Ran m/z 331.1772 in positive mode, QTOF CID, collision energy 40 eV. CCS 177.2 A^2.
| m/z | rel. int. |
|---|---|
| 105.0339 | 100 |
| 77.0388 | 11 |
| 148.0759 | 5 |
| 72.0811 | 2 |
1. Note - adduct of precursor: [M+H]+
2. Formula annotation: C17H22N4O3
3. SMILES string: Cc1noc(C(NC(=O)C(C)NC(=O)c2ccccc2)C(C)C)n1
